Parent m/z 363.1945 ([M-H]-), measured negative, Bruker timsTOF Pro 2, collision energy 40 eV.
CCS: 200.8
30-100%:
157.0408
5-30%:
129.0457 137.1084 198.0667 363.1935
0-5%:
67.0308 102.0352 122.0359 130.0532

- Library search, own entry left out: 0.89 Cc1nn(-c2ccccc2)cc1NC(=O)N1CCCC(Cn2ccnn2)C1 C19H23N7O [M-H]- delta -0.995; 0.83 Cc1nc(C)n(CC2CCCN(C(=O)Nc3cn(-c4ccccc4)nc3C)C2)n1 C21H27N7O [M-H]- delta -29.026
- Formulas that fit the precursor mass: C20H24N6O (+1.7 ppm), C19H28F4O2 (-2.1 ppm), C24H28O3 (-5.7 ppm), C20H29FN2OS (+9.1 ppm); 43 CHNOPSFCl formulas within 10 ppm
- Which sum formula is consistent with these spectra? C20H24N6O
- Major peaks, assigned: 198.0667 C11H8N3O-; 137.1084 C8H13N2-; 67.0308 C3H3N2-
- Groups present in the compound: urea; benzene ring; piperidine; pyrazole
- Inferred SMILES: Cc1nn(-c2ccccc2)cc1NC(=O)N1CCC(Cn2cccn2)CC1
